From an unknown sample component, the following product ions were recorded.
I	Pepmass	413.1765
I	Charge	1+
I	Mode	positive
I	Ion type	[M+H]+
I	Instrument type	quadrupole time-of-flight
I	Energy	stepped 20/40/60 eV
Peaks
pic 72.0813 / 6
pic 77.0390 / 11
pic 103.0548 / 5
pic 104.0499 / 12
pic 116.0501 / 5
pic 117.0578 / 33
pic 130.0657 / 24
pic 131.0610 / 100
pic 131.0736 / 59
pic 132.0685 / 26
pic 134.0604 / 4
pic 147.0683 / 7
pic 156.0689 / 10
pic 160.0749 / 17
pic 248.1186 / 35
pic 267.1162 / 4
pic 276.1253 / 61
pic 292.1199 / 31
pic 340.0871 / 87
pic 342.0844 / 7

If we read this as [M+H]+, the neutral should be 413.1765 - 1.0073 = 412.1692 Da.
Of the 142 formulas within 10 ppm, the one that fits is C20H24N6O2S (+2.6 ppm, RDBE 12).
Given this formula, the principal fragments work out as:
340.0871 C16H14N5O2S+, loss of diethylamine (C4H11N)
276.1253 C16H14N5+, loss of C4H11NO2S
131.0736 C9H9N+, loss of C11H16N5O2S
130.0657 C9H8N+, loss of C11H17N5O2S
117.0578 C8H7N+, loss of C12H18N5O2S
Proposed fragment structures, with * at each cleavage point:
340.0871 *S(=O)(=O)c1ccc2c(c1)CCN2Cc1nnnn1-c1ccccc1
276.1253 *c1ccc2c(c1)CCN2Cc1nnnn1-c1ccccc1
131.0736 *CN1CCc2cc(*)ccc21
130.0657 *CN1CCc2cc(*)ccc21
Verdict: CCN(CC)S(=O)(=O)c1ccc2c(c1)CCN2Cc1nnnn1-c1ccccc1 (formula C20H24N6O2S).
